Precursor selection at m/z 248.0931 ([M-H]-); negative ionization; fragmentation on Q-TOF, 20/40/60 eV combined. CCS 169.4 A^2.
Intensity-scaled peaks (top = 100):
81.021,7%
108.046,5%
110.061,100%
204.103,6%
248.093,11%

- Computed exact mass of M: 249.1001
- Empirical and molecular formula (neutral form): C13H15NO4
- Structure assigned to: 5-{[(cyclopent-3-en-1-yl)formamido]methyl}-2-methylfuran-3-carboxylic acid
- Connectivity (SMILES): Cc1oc(CNC(=O)C2CC=CC2)cc1C(=O)O
